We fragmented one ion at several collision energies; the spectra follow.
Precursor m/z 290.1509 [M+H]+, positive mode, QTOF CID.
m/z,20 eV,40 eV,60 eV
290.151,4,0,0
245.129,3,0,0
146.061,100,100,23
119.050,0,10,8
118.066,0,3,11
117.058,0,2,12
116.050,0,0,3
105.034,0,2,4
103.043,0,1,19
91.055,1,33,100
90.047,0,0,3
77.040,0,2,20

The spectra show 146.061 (C9H8NO+) as the strongest signal at low energy, with 91.055 (C7H7+) taking its place at high energy.
FORMULA	C15H19N3O3
SMILES	COc1ccc(CN2CCOC(C)C2C(N)=O)cc1C#N
